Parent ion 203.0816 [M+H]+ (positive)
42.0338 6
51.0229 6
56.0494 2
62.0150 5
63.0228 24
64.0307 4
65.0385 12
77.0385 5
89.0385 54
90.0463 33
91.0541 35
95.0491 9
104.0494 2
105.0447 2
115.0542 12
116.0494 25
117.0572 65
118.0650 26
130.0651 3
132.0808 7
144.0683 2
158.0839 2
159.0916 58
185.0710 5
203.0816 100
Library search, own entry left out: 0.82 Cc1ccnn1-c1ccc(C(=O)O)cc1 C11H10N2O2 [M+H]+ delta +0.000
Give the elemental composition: C11H10N2O2
Loss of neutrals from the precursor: H2O (water) to 185.0710; CO2 (carbon dioxide) to 159.0916
Diagnostic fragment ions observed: 77.0385 = phenyl
Structure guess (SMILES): Cn1ncc(C(=O)O)c1-c1ccccc1
Instrument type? Orbitrap ID-X, MSn scans merged into one pseudo-MS2
Collision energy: stepped or merged NCE 20/30/40/45/60
